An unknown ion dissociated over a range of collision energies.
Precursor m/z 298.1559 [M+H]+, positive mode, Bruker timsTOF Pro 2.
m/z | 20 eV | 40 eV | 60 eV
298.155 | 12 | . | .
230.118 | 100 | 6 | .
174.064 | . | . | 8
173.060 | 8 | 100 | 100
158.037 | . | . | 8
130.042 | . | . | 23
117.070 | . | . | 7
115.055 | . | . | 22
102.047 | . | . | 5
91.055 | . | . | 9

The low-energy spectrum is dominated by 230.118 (C14H16NO2+), the high-energy spectrum by 173.060 (C11H9O2+).
- Product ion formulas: 230.118 C14H16NO2+; 173.060 C11H9O2+; 115.055 C9H7+
- What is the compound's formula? C17H19N3O2
- What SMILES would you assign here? C(C)c1ccc2occ(C(=O)NCCCn3ccnc3)c2c1
